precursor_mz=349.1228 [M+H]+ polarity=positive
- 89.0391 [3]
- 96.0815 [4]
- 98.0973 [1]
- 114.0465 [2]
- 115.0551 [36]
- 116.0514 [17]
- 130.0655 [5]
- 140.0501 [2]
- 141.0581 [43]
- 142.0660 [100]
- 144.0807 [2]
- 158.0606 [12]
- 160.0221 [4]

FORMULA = C17H20N2O4S
FRAGMENTS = 160.0221 C9H6NS+; 142.0660 C10H8N+; 130.0655 C9H8N+; 116.0514 C5H10NS+; 96.0815 C6H10N+
SMILES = Cc1ccc2cccnc2c1S(=O)(=O)N1CCC(C(=O)O)C(C)C1
INSTRUMENT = Bruker timsTOF Pro 2
COLLISION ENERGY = 60 eV
CCS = 175.6
